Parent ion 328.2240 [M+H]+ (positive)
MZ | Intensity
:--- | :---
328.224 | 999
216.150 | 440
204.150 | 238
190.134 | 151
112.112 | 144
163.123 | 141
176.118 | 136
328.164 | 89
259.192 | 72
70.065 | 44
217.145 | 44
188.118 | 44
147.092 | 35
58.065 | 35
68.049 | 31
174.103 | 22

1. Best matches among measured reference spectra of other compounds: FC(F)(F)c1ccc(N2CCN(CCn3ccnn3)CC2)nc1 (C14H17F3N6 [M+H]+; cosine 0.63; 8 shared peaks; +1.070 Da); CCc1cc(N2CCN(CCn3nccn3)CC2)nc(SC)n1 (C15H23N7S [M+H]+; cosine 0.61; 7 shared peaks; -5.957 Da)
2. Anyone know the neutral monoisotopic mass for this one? 327.2171
3. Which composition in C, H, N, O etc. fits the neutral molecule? C17H25N7
4. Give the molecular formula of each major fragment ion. 216.150 C13H18N3+; 204.150 C12H18N3+; 190.134 C11H16N3+
5. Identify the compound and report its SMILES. Cc1nc(C2CC2)nc(N2CCN(CCn3ccnn3)CC2)c1C
6. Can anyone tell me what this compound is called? 2-cyclopropyl-4,5-dimethyl-6-{4-[2-(1H-1,2,3-triazol-1-yl)ethyl]piperazin-1-yl}pyrimidine
7. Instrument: Orbitrap ID-X
8. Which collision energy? merged NCE 20/45/60
